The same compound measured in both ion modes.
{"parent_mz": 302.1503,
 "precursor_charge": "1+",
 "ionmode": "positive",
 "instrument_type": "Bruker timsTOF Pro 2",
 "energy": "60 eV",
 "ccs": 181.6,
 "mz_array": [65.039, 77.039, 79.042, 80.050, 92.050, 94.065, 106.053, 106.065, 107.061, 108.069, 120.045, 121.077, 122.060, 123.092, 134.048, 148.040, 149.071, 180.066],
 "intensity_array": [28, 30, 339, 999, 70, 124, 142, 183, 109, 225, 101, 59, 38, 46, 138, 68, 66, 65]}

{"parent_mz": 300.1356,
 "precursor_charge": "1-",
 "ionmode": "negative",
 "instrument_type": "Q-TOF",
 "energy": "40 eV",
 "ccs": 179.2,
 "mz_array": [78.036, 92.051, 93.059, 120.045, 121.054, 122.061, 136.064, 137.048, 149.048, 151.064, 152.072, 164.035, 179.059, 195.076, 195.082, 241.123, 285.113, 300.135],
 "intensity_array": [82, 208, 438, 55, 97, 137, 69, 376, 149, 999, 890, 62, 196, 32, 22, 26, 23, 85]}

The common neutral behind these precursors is 301.1430 from 302.1503 as [M+H]+; 301.1429 from 300.1356 as [M-H]-.
Formula: C16H19N3O3
Fragments: from the [M+H]+ precursor, 108.069 C6H8N2+; 106.065 C7H8N+; 106.053 C6H6N2+; 80.050 C5H6N+; 79.042 C5H5N+
Smiles: COC(=O)c1c(C)[nH]c(C(=O)NC(C)c2ccncc2)c1C
